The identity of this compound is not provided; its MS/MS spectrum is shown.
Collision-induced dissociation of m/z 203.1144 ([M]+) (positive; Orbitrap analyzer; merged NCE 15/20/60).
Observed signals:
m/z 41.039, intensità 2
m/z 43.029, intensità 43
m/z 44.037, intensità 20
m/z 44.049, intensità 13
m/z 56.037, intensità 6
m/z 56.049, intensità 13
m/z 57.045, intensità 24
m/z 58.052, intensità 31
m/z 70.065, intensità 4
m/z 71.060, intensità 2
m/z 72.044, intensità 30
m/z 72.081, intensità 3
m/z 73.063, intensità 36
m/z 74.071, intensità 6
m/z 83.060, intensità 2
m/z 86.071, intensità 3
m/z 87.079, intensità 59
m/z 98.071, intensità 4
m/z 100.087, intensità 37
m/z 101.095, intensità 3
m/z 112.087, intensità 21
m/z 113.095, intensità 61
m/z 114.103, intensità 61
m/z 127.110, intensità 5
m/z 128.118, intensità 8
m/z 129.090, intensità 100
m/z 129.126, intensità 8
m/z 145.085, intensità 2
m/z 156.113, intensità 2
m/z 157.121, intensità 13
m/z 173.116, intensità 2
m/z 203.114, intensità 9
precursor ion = C7H15N4O3+
fragments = 129.090 C5H11N3O+; 114.103 C5H12N3+; 113.095 C5H11N3+; 100.087 C4H10N3+; 87.079 C3H9N3+
formula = C7H15N4O3+
groups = guanidine
smiles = CN=C(NCC1CCOC1)N[N+](=O)O
name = (+)-Dinotefuran
